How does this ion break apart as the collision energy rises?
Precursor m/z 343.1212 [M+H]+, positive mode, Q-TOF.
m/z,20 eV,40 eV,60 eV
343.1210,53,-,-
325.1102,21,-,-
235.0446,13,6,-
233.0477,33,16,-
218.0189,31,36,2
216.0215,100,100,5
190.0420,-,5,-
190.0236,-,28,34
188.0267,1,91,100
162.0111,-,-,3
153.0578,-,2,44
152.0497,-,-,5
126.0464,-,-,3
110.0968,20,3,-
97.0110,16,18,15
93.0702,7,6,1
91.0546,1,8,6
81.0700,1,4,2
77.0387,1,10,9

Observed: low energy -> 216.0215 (C12H7ClNO+) base peak; high energy -> 188.0267 (C11H7ClN+) base peak.
Question: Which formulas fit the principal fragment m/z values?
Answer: 325.1102 C19H18ClN2O+; 233.0477 C12H10ClN2O+; 216.0215 C12H7ClNO+; 188.0267 C11H7ClN+; 153.0578 C11H7N+; 110.0968 C7H12N+
Question: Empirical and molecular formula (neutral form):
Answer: C19H19ClN2O2
Question: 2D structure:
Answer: O=C(NCC1CC12CCOC2)c1cc(-c2ccccn2)ccc1Cl
